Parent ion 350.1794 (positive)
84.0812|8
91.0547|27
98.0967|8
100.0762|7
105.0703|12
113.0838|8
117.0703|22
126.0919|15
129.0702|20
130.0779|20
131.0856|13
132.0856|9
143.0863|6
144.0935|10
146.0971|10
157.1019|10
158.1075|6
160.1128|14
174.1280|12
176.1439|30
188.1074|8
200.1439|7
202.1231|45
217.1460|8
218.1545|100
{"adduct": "[M+H]+", "formula": "C19H27NO3S", "fragments": "218.1545 C14H20NO+; 202.1231 C13H16NO+; 176.1439 C12H18N+; 117.0703 C9H9+; 91.0547 C7H7+", "diagnostic_ions": "91.0547 = benzyl/tropylium", "rdbe": "7", "smiles": "O=C(CS(=O)(=O)C1CCCC1)N1CCCC(c2ccccc2)CC1", "instrument": "Bruker timsTOF Pro 2", "collision_energy": "40 eV", "ccs": "180.1"}
